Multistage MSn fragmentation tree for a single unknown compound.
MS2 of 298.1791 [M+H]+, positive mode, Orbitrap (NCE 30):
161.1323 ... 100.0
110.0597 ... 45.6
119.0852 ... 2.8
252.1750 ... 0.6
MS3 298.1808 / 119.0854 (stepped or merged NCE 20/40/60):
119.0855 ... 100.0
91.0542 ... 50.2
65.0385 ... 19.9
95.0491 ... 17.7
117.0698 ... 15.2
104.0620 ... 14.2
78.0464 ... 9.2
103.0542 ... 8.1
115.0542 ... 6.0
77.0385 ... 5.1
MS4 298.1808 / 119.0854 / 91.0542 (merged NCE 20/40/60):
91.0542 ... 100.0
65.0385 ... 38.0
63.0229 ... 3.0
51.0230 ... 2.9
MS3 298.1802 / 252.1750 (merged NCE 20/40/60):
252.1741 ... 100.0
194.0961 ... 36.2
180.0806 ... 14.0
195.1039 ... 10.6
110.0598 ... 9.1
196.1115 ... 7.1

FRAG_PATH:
C19H24NO2+, minus C10H13NO2 gives C9H11+, minus C2H4 gives C7H7+
C19H24NO2+, minus CH2O2 gives C18H22N+
Formula	C19H23NO2
Smiles	CC(C)Cc1ccc(C(C)C(=O)OCc2ccccn2)cc1
Name	ibuprofen piconol
